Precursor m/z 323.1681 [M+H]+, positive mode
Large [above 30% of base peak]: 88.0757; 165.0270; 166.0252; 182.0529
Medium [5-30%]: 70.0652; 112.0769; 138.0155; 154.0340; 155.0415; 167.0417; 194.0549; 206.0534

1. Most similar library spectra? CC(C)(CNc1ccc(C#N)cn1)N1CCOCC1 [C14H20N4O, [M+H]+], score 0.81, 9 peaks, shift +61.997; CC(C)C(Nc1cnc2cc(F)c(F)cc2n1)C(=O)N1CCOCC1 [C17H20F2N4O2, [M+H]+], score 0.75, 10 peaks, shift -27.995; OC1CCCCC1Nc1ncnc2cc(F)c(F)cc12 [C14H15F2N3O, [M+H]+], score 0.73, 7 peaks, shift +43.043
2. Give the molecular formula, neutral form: C16H20F2N4O
3. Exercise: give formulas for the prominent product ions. 194.0549 C9H6F2N3+; 182.0529 C8H6F2N3+; 167.0417 C8H5F2N2+; 165.0270 C8H3F2N2+; 112.0769 C6H10NO+; 88.0757 C4H10NO+; 70.0652 C4H8N+
4. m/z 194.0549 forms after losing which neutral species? C7H15NO
5. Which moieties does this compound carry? tertiary amine; benzene ring; morpholine; aryl fluoride
6. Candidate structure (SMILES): CC(C)(CNc1cnc2cc(F)c(F)cc2n1)N1CCOCC1
7. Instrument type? Bruker timsTOF Pro 2
8. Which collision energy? 60 eV
9. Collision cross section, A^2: 170.2
